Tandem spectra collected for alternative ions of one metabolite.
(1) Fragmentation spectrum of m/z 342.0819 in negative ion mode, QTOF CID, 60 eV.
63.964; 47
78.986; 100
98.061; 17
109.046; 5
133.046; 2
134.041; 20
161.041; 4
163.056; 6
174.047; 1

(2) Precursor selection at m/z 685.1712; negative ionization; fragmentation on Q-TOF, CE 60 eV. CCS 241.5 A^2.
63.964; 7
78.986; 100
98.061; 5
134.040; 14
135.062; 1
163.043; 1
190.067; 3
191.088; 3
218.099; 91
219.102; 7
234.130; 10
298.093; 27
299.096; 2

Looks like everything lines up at 343.0892 from 342.0819 as [M-H]-, 343.0892 from 685.1712 as [2M-H]- neutral.
1. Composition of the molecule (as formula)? C15H18FNO5S
2. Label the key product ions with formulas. from the [M-H]- precursor, 134.041 C8H5FN-; 109.046 C7H6F-; 98.061 C5H8NO-; 78.986 CH3O2S-; 63.964 O2S-
3. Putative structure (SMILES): CS(=O)(=O)Cc1ccc(F)cc1CNC(=O)C1(C(=O)O)CCC1
